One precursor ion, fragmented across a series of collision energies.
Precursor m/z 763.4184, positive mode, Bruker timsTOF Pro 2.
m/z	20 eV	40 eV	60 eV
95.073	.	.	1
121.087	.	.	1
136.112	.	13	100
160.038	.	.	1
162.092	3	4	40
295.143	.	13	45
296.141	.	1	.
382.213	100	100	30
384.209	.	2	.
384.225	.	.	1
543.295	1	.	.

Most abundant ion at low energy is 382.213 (C22H28N3O3+); at high energy it is 136.112 (C9H14N+).
- Which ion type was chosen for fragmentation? [2M+H]+
- Note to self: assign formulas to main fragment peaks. 382.213 C22H28N3O3+, 295.143 C18H19N2O2+, 162.092 C10H12NO+, 136.112 C9H14N+
- Give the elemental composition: C22H27N3O3
- Give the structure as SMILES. Cc1c(NC(=O)c2cc(C)n(C3CC3)c2C)cccc1C(=O)N1CCOCC1
